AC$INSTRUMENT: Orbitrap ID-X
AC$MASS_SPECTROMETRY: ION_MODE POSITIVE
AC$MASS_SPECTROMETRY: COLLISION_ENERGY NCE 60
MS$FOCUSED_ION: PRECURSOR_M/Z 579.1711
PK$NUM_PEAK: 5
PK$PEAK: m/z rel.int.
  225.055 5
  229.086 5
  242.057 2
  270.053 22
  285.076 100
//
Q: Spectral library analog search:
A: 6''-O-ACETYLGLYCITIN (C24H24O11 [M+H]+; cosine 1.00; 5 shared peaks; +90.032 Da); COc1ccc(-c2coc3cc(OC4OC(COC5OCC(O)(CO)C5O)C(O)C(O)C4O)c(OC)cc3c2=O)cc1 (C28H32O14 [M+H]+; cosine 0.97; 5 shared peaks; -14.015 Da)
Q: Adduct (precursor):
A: [M+H]+
Q: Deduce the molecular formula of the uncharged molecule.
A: C27H30O14
Q: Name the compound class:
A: Isoflavonoids
Q: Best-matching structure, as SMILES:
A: COc1cc2c(=O)c(-c3ccc(O)cc3)coc2cc1OC1OC(COC2OCC(O)C(O)C2O)C(O)C(O)C1O
Q: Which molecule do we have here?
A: 6''-O-xylosyl-glycitin
